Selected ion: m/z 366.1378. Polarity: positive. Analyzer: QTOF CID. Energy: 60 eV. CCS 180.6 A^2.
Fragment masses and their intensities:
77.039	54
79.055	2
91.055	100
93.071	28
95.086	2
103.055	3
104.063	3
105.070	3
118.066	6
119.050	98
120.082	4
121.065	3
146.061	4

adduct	[M+H]+
neutral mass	365.1297
formula	C18H23NO5S
precursor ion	C18H24NO5S+
fragments	119.050 C8H7O+, 91.055 C7H7+, 77.039 C6H5+
diagnostic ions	91.055 = benzyl/tropylium; 77.039 = phenyl
rdbe	8
groups	carboxylic acid; amide; sulfone; benzene ring
smiles	CS(=O)(=O)Cc1ccccc1CNC(=O)C1(C(=O)O)CC2(CCC2)C1
name	2-({[2-(methanesulfonylmethyl)phenyl]methyl}carbamoyl)spiro[3.3]heptane-2-carboxylic acid
